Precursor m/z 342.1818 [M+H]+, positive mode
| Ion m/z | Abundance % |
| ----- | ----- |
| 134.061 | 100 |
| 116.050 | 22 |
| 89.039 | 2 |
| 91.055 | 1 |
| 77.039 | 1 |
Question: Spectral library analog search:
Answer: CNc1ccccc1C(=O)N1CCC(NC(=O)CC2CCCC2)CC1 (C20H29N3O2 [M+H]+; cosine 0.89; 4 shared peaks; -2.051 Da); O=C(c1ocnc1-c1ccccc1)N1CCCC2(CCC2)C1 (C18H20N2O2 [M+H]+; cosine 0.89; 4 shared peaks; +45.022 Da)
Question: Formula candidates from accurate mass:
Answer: C19H23N3O3 (+1.7 ppm), C17H25F2N3S (+2.3 ppm), C14H32ClN3S2 (+5.6 ppm), C14H21F2N7O (-8.9 ppm); 40 CHNOPSFCl formulas within 10 ppm
Question: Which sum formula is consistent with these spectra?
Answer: C19H23N3O3
Question: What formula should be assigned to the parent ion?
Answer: C19H24N3O3+
Question: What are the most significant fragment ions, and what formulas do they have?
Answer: 134.061 C8H8NO+, 116.050 C8H6N+
Question: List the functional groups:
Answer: ester, amide, benzene ring, pyrazole
Question: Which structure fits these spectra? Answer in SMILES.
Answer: CC(C)(C)n1nc(C(=O)OCc2ccccc2C(N)=O)cc1C1CC1
Question: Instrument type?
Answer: Bruker timsTOF Pro 2
Question: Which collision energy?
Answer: 20/40/60 eV combined
Question: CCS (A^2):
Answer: 180.0
